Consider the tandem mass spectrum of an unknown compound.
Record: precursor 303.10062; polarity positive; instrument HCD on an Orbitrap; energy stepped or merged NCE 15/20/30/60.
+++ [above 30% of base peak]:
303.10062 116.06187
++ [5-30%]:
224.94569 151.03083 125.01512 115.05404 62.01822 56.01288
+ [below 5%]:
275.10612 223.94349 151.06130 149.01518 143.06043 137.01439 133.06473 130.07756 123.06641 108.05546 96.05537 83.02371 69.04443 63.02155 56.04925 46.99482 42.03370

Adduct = [M+H]+
Neutral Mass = 302.0934
Precursor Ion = C15H16ClN4O+
Fragments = 151.03083 C9H8Cl+; 116.06187 C9H8+; 115.05404 C9H7+
Diagnostic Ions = 125.01512 = chlorobenzyl
Formula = C15H15ClN4O
Rdbe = 10
Groups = amide; benzene ring; aryl chloride
Smiles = O=C(N1CCn2ncnc2C1)C1(c2cccc(Cl)c2)CC1
